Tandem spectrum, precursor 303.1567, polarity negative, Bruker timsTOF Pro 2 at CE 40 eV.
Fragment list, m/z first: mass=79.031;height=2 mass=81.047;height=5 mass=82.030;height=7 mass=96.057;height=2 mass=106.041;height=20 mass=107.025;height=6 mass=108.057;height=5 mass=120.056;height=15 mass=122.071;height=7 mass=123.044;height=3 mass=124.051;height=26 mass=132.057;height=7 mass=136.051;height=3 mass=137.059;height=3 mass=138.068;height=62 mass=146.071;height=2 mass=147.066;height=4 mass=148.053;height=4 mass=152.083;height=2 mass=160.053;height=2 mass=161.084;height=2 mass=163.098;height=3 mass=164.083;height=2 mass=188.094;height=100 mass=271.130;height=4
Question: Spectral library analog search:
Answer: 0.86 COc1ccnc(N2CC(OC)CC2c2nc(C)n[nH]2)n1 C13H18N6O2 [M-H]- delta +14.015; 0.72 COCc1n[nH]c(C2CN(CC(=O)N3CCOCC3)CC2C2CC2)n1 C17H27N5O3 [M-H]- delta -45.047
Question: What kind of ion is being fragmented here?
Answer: [M-H]-
Question: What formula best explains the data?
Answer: C14H20N6O2
Question: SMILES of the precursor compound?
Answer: c1(N2CC(OC)CC2c2nc(C)n[nH]2)nc(C)cc(OC)n1
